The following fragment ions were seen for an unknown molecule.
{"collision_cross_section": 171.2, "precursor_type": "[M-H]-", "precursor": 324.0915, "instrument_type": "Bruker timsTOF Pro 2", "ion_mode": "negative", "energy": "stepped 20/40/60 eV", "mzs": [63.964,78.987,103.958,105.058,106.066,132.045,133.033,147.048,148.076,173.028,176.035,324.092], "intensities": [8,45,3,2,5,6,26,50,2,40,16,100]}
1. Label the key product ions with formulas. 173.028 C7H9O3S-; 147.048 C6H11O2S-; 78.987 CH3O2S-
2. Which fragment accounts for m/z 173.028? C7H9O3S-
3. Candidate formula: C15H19NO5S
4. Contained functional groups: carboxylic acid; amide; sulfone; benzene ring
5. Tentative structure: Cc1ccc(NC(=O)CS(=O)(=O)C2CCCC2)cc1C(=O)O
6. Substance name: 5-[2-(cyclopentanesulfonyl)acetamido]-2-methylbenzoic acid
